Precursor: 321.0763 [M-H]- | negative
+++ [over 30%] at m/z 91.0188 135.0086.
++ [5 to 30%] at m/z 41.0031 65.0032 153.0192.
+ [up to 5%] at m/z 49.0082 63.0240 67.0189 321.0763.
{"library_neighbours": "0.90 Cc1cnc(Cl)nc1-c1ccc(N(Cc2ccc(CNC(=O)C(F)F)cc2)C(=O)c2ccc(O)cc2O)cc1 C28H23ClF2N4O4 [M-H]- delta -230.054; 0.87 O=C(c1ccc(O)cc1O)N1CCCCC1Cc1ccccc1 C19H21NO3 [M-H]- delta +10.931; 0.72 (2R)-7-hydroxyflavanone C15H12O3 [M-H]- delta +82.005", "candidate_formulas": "C10H20ClFO8 (+1.6 ppm), C19H14O5 (-1.7 ppm), C10H8F2N10O (-4.6 ppm); 43 CHNOPSFCl formulas within 5 ppm", "formula": "C19H14O5", "fragments": "153.0192 C7H5O4-; 135.0086 C7H3O3-; 91.0188 C6H3O-; 41.0031 C2HO-", "smiles": "O=C(COC(=O)c1ccc(O)cc1O)c1ccc2ccccc2c1", "instrument": "Orbitrap ID-X, MSn scans merged into one pseudo-MS2", "collision_energy": "NCE 15/20/40/60 merged"}
